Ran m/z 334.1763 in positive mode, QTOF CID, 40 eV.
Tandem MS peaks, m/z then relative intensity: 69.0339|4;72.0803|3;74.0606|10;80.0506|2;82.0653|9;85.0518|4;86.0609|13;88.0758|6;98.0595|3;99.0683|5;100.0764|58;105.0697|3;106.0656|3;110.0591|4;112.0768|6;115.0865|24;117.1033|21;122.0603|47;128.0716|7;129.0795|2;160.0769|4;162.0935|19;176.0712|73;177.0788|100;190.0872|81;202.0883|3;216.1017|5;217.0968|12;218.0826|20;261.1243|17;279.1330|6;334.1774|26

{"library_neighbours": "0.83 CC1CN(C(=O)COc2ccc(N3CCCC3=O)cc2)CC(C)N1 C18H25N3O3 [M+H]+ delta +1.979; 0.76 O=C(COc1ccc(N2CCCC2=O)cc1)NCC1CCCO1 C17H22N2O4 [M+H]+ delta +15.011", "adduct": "[M+H]+", "formula": "C17H23N3O4", "fragments": "190.0872 C11H12NO2+, 177.0788 C10H11NO2+, 176.0712 C10H10NO2+", "groups": "amide; lactam; primary amine; benzene ring; morpholine", "smiles": "C(N)C1CN(C(=O)COc2ccc(N3CCCC3=O)cc2)CCO1"}
